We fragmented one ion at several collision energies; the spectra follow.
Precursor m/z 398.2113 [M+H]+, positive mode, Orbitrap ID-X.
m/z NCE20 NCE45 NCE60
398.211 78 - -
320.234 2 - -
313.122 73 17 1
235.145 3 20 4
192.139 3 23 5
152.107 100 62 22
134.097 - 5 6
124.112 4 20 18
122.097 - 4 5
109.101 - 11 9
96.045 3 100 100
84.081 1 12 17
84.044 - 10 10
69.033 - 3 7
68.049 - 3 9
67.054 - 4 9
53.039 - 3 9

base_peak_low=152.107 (C9H14NO+); base_peak_high=96.045 (C5H6NO+)
1. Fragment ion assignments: 313.122 C14H21N2O4S+; 235.145 C13H19N2O2+; 192.139 C12H18NO+; 152.107 C9H14NO+; 124.112 C8H14N+; 109.101 C8H13+; 96.045 C5H6NO+; 84.081 C5H10N+
2. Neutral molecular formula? C19H31N3O4S
3. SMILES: C(C)(C)C1C(=O)N(S(C)(=O)=O)C2CCN(C(=O)C=CCN3CCCCC3)C12
